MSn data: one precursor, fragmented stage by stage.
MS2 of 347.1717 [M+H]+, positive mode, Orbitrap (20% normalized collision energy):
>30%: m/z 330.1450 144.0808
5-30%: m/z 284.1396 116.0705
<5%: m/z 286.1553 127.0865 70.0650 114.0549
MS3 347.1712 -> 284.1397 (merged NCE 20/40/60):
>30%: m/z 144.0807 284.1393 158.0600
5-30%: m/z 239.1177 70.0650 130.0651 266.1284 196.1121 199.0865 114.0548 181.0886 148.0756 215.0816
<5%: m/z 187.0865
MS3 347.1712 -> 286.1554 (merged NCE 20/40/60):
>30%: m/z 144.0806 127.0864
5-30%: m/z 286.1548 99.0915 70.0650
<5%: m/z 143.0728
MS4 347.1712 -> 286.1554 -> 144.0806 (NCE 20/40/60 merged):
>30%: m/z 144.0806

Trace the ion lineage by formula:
C17H23N4O4+ -(CH5NO2)-> C16H18N3O2+
C17H23N4O4+ -(CH3NO2)-> C16H20N3O2+ -(C6H10N2O2)-> C10H10N+
{"formula": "C17H22N4O4", "class": "Organic acids and derivatives > Carboxylic acids and derivatives > Amino acids, peptides, and analogues", "smiles": "Cc1cccc2c1ccn2CC(=O)NC(CCCNC(N)=O)C(=O)O"}
